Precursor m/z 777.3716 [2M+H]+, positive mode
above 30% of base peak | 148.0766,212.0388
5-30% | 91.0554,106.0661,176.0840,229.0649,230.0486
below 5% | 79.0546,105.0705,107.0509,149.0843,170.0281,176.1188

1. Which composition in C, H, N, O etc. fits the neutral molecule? C21H28N2O3S
2. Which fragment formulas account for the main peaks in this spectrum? 212.0388 C9H10NO3S+, 170.0281 C7H8NO2S+, 148.0766 C9H10NO+, 106.0661 C7H8N+, 91.0554 C7H7+
3. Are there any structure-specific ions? 91.0554 = benzyl/tropylium
4. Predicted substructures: amide; sulfonamide; benzene ring
5. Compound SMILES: CCCC(CCc1ccccc1)NS(=O)(=O)c1ccc(C)c(NC(C)=O)c1
6. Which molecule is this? N-{2-methyl-5-[(1-phenylhexan-3-yl)sulfamoyl]phenyl}acetamide
7. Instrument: Bruker timsTOF Pro 2
8. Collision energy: 60 eV
9. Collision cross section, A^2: 257.1
